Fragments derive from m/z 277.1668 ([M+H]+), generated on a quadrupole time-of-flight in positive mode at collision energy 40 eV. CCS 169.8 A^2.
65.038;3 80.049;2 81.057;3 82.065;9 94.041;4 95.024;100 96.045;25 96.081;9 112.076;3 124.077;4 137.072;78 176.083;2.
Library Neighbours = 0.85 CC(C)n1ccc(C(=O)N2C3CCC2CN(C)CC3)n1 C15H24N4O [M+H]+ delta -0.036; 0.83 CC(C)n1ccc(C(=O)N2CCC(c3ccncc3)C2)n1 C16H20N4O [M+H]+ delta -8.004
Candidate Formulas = C14H20N4O2 (+3.3 ppm), C13H25ClN2O2 (-3.4 ppm), C9H20F4N4O (+8.0 ppm), C13H24O6 (+8.1 ppm); 10 CHNOPSFCl formulas within 10 ppm
Formula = C14H20N4O2
Smiles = CCc1noc(C)c1CNC(=O)c1ccn(C(C)C)n1
